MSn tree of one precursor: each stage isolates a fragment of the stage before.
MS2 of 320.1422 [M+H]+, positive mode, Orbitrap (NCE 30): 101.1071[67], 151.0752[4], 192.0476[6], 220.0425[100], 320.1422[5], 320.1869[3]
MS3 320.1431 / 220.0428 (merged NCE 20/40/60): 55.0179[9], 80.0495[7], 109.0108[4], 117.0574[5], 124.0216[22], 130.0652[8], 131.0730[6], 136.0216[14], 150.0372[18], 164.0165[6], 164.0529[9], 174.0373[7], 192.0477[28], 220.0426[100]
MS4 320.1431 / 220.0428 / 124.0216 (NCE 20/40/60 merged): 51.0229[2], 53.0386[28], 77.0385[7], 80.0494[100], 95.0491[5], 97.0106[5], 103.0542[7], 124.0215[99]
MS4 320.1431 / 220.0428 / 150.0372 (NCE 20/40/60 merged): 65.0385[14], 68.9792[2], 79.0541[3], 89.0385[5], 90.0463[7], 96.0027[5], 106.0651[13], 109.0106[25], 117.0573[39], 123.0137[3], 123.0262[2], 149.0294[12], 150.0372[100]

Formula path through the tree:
C16H22N3O2S+, minus C5H12N2 gives C11H10NO2S+, minus C5H4O2 gives C6H6NS+
C16H22N3O2S+, minus C5H12N2 gives C11H10NO2S+, minus C3H2O2 gives C8H8NS+
Question: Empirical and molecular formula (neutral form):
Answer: C16H21N3O2S
Question: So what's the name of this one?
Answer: 3-[2-(4-methyl-1-piperazinyl)-2-oxoethyl]-2,3-dihydro-1,5-benzothiazepin-4(5H)-one
Question: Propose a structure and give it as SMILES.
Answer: c12ccccc1NC(=O)C(CC(=O)N1CCN(C)CC1)CS2
